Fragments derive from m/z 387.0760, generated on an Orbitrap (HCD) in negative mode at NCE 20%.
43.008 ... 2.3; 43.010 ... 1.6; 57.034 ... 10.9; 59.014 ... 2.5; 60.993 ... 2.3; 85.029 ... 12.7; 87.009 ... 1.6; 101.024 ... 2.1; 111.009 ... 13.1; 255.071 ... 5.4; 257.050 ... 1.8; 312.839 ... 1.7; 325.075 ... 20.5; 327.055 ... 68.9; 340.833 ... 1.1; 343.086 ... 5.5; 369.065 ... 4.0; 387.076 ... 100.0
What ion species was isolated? [M-H]-. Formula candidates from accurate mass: C20H21ClN2S2 (-0.5 ppm), C18H22Cl2O5 (-3.0 ppm), C25H12N2O3 (-3.9 ppm), C21H16N4S2 (+4.2 ppm); 92 CHNOPSFCl formulas within 5 ppm. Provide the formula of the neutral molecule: C18H22Cl2O5. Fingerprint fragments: 59.014 = acetate or sugar cross-ring ion. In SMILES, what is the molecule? O=C(O)CC1(O)CC(CCCCCCc2ccc(Cl)cc2Cl)OC1=O.
